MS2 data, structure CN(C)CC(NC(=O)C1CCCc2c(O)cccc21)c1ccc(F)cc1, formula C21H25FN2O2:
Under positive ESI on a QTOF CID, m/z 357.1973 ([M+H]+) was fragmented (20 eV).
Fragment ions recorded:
masses <- c(312.1402, 357.1981, 166.1034, 147.0815, 138.0721)
heights <- c(100, 95, 13, 7, 2)
CCS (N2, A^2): 185.0
